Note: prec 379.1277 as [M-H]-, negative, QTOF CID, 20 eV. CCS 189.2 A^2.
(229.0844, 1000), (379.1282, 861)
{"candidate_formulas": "C19H19F3N2O3 (+0.5 ppm), C10H26Cl2N6O5 (+2.1 ppm), C14H25F5N2S2 (-7.8 ppm), C18H21FN2O6 (-8.9 ppm); 125 CHNOPSFCl formulas within 10 ppm", "formula": "C19H19F3N2O3", "groups": "amide; methoxy; benzene ring; pyridine; trifluoromethyl", "smiles": "COc1ccc(NC(=O)C2(c3cccc(C(F)(F)F)c3)CCOCC2)cn1"}
